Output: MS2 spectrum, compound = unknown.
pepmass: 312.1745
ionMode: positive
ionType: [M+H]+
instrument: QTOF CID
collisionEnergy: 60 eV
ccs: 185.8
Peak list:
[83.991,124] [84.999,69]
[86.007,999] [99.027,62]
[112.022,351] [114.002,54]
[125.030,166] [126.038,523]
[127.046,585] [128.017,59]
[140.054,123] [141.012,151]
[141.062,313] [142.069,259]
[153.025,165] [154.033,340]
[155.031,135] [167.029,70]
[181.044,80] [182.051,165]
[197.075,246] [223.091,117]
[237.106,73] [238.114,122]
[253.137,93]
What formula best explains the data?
C15H25N3O2S
Inferred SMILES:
C(C(C)C)C(NC(=O)c1cnc(C(C)(C)C)s1)C(=O)NC
